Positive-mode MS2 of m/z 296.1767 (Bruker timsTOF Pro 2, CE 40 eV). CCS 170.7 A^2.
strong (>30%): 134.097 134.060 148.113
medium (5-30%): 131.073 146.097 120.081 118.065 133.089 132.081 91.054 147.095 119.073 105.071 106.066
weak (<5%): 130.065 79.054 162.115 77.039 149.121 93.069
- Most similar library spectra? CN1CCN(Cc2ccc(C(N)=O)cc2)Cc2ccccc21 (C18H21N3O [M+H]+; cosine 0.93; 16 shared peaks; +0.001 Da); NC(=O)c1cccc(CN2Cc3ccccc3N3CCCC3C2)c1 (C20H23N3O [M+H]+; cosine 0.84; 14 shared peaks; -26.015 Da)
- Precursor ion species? [M+H]+
- Neutral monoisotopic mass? 295.1685
- Which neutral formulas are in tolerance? C18H21N3O (+3.3 ppm), C12H23F2N3O3 (-4.5 ppm), C13H27FNO3P (-6.2 ppm), C15H25N3OS (-8.2 ppm); 14 CHNOPSFCl formulas within 10 ppm
- Determine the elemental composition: C18H21N3O
- Main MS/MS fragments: 148.113 C10H14N+, 134.097 C9H12N+, 134.060 C8H8NO+
- Which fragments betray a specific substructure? 91.054 = benzyl/tropylium
- Rings/DBs: 10
- Candidate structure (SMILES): CN1CCN(Cc2cccc(C(N)=O)c2)Cc2ccccc21
